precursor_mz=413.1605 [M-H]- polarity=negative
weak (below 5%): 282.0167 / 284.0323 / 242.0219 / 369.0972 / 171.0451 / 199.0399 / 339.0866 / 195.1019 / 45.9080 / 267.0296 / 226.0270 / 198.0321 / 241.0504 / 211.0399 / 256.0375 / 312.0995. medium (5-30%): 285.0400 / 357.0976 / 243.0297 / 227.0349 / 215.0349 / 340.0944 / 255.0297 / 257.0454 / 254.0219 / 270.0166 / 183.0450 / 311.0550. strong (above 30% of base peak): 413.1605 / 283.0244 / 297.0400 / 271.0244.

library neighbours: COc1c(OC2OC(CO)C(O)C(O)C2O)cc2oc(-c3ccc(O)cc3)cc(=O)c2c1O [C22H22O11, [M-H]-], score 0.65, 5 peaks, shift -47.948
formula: C23H26O7
fragments: 357.0976 C19H17O7-; 297.0400 C16H9O6-; 285.0400 C15H9O6-; 283.0244 C15H7O6-; 271.0244 C14H7O6-; 243.0297 C13H7O5-; 227.0349 C13H7O4-; 215.0349 C12H7O4-
class: Benzopyrans
groups: phenol, alcohol, benzene ring, prenyl
smiles: CC(C)=CCc1c(O)cc2oc3cc(O)c(O)c(CCC(C)(C)O)c3c(=O)c2c1O
name: Garcinone C
instrument: Orbitrap ID-X, MSn scans merged into one pseudo-MS2
collision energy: stepped or merged NCE 20/40/60
